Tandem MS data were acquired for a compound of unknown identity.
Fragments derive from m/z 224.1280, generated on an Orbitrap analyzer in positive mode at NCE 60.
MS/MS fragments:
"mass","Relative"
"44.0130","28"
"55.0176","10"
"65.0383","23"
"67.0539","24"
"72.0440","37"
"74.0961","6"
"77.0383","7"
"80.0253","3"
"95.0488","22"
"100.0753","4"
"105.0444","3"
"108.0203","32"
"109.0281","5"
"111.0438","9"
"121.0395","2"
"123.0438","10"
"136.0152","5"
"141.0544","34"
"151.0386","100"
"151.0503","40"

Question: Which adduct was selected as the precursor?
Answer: [M+H]+
Question: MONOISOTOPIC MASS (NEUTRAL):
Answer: 223.1208
Question: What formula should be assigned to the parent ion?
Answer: C12H18NO3+
Question: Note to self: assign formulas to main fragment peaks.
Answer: 151.0386 C8H7O3+, 123.0438 C7H7O2+, 108.0203 C6H4O2+, 95.0488 C6H7O+, 72.0440 C3H6NO+, 67.0539 C5H7+, 65.0383 C5H5+, 55.0176 C3H3O+
Question: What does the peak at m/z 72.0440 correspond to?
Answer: C3H6NO+
Question: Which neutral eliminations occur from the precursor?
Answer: C4H11N (diethylamine) to 151.0386
Question: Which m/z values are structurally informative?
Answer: 77.0383 = phenyl
Question: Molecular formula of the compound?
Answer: C12H17NO3
Question: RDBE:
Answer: 5
Question: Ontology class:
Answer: Benzenoids > Phenols > Methoxyphenols
Question: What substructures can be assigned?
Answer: amide, phenol, methoxy, benzene ring
Question: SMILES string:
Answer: CCN(CC)C(=O)c1ccc(O)c(OC)c1
Question: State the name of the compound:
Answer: Ethamivan
